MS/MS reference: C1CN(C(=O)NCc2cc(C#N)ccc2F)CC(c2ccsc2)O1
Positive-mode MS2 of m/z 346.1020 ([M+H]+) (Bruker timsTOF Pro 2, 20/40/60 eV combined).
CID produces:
72.0446;17 [C3H6NO+]
80.0495;7 [C5H6N+]
93.0585;4
97.0118;15
111.0269;6
118.0653;3 [C8H8N+]
123.0273;4
125.0288;8 [C6H7NS+]
125.0320;8
125.0437;2
127.0245;2
134.0411;5 [C8H5FN+]
152.0526;3 [C8H10NS+]
170.0639;100 [C8H12NOS+]
172.0585;2
346.1014;6 [C17H17FN3O2S+]
